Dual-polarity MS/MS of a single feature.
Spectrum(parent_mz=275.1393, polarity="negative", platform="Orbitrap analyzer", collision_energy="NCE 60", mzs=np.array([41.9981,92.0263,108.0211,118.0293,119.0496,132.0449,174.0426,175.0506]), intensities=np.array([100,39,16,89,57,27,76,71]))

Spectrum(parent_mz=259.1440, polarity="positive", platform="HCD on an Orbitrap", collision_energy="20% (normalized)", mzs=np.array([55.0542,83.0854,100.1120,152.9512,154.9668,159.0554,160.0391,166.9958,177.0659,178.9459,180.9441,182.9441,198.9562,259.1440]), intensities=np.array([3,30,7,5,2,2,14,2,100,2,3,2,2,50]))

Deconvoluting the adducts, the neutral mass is 276.1466 from 275.1393 as [M-H]-; 276.1473 from 259.1440 as [M+H-H2O]+.
{"formula": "C15H20N2O3", "fragments": "from the [M-H]- precursor, 175.0506 C9H7N2O2-; 174.0426 C9H6N2O2-; 132.0449 C8H6NO-; 118.0293 C7H4NO-; 41.9981 CNO-", "smiles": "CC(C)(O)C(C)(C)NC(=O)Cc1noc2ccccc12"}
